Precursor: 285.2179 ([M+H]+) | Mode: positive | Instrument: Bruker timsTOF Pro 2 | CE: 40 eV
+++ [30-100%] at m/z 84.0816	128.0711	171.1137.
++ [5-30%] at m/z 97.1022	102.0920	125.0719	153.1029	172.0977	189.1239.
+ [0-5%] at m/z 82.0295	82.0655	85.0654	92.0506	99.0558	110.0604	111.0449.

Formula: C15H28N2O3
Smiles: CC1CCCCC1OCCNC(=O)N1CCCC(O)C1
